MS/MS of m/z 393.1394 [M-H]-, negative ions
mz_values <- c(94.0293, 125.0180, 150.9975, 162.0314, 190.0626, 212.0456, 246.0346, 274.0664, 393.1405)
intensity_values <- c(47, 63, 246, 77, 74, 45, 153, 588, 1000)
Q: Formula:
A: C21H22N4O2S
Q: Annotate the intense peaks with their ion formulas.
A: 150.9975 C6H3N2OS-; 125.0180 C5H5N2S-; 94.0293 C5H4NO-
Q: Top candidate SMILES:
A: CCOc1ccc(C(=O)Nc2nc3c(s2)CN(Cc2ccccc2)CC3)cn1
Q: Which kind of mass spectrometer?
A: Bruker timsTOF Pro 2
Q: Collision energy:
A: stepped 20/40/60 eV
Q: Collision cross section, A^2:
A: 210.7
